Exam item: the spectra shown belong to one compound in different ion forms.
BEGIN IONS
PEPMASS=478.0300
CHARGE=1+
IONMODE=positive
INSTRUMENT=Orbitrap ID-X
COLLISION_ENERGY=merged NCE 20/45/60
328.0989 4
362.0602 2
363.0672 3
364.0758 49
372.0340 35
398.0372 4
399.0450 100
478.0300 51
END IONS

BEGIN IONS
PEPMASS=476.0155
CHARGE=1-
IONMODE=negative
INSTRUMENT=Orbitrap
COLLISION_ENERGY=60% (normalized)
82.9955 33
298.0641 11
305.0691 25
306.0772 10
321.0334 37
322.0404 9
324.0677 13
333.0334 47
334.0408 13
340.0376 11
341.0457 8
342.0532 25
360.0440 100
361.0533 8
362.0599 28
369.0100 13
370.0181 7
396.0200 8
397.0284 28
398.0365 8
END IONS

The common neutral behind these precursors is 477.0227 from 478.0300 as [M+H]+; 477.0228 from 476.0155 as [M-H]-.
Identify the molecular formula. C20H14Cl2FN5O2S. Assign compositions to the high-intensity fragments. from the [M-H]- precursor, 398.0365 C19H11Cl2FN5-, 362.0599 C19H10ClFN5-, 361.0533 C19H9ClFN5-. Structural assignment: CS(=O)(=O)Nc1cc(-c2ccc3ncnc(Nc4ccc(F)c(Cl)c4)c3c2)cnc1Cl.
